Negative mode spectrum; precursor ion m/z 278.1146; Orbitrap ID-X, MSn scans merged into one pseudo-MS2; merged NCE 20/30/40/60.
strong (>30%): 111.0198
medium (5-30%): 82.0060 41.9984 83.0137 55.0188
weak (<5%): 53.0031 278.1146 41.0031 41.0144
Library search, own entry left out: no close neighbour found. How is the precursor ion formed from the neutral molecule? [M-H]-. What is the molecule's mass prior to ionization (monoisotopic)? 279.1219. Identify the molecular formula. C13H17N3O4. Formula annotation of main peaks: 111.0198 C4H3N2O2-; 55.0188 C3H3O-; 41.9984 CNO-. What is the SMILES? O=C(CCn1[nH]c(=O)ccc1=O)N1CCC2CC2(O)C1.
